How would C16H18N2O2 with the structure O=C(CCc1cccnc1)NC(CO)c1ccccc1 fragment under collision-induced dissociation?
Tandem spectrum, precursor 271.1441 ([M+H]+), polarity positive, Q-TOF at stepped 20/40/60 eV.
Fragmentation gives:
| m/z | rel. int. | ion |
|---|---|---|
| 77.0386 | 34 | C6H5+ |
| 78.0340 | 8 | C5H4N+ |
| 79.0417 | 6 | C5H5N+ |
| 79.0545 | 13 | C6H7+ |
| 91.0547 | 7 | C7H7+ |
| 92.0503 | 10 | C6H6N+ |
| 93.0576 | 27 | C6H7N+ |
| 103.0547 | 79 | C8H7+ |
| 106.0656 | 67 | C7H8N+ |
| 120.0809 | 16 | C8H10N+ |
| 121.0652 | 31 | C8H9O+ |
| 133.0762 | 3 | C8H9N2+ |
| 134.0603 | 51 | C8H8NO+ |
| 151.0870 | 100 | C8H11N2O+ |
| 253.1334 | 3 | C16H17N2O+ |
| 271.1444 | 88 | C16H19N2O2+ |
Collision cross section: 159.4
